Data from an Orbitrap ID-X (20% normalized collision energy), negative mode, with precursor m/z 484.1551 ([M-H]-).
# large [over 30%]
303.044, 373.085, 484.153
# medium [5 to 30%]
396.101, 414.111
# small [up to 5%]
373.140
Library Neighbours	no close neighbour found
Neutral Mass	485.1630
Candidate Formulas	C24H25ClFN5O3 (-1.3 ppm), C18H25F5N5O3P (+1.8 ppm), C12H27F3N7O8P (+2.7 ppm); 153 CHNOPSFCl formulas within 5 ppm
Formula	C24H25ClFN5O3
Fragments	373.085 C21H14ClN4O-
Rdbe	14
Class	Diazanaphthalenes / Benzodiazines
Name	Afatinib
Smiles	CN(C)CC=CC(=O)Nc1cc2c(Nc3ccc(F)c(Cl)c3)ncnc2cc1OC1CCOC1
